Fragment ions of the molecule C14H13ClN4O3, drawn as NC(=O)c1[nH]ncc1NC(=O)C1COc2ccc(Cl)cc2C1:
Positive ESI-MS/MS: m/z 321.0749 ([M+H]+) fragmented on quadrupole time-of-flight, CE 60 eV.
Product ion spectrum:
[77.0390, 320] = C6H5+
[94.0405, 80] = C4H4N3+
[102.0477, 41] = C8H6+
[103.0550, 1000] = C8H7+
[110.0357, 618] = C4H4N3O+
[120.0199, 103] = C5H2N3O+
[120.0564, 65] = C6H6N3+
[131.0499, 249] = C9H7O+
[132.0574, 333]
[136.0155, 64]
[139.0317, 259] = C8H8Cl+
[164.0455, 46]
[165.0112, 37] = C9H6ClO+
[167.0255, 31]
[204.0212, 39]
CCS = 171.1
